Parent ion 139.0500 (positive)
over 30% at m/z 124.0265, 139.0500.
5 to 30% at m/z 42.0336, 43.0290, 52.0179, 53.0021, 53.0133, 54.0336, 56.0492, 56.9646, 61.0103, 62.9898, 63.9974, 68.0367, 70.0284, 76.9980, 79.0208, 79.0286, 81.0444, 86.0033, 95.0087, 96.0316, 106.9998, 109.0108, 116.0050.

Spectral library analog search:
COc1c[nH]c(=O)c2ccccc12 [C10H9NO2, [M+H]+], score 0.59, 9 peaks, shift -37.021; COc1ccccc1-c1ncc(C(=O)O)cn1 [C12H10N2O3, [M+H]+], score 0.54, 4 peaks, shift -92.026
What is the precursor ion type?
[M+H-H2O]+
Formulas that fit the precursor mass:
C4H10F2N2S (+0.1 ppm), C6H8N2O3 (-1.3 ppm)
Neutral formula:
C6H8N2O3
Product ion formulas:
124.0265 C5H4N2O2+, 96.0316 C4H4N2O+, 81.0444 C4H5N2+
SMILES:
COc1cc(C(=O)O)nn1C
Instrument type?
Orbitrap ID-X, MSn scans merged into one pseudo-MS2
Which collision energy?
NCE 20/30/40/60 merged
